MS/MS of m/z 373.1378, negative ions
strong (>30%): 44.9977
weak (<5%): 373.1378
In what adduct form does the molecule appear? [M+HCOO]-
Exact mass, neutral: 328.1399
Candidate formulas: C16H19F3N2O2 (-0.8 ppm), C11H25FN4O2S2 (-2.1 ppm), C13H20F4N2O3 (-4.3 ppm); 26 CHNOPSFCl formulas within 5 ppm
Best-fit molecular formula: C16H19F3N2O2
Which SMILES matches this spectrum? Cc1nc(C(F)(F)F)ccc1C(=O)N1CCC(O)C12CCCC2
Instrument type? Orbitrap ID-X
Collision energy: 15% (normalized)
